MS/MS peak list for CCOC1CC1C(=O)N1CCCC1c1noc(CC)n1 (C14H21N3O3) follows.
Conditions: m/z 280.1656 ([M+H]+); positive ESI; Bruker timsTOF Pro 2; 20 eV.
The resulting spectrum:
280.1660:100[C14H22N3O3+] 168.1138:56[C8H14N3O+] 70.0652:25[C4H8N+] 182.1181:8[C10H16NO2+] 85.0648:5[C5H9O+] 234.1246:3[C12H16N3O2+] 252.1347:2[C12H18N3O3+]
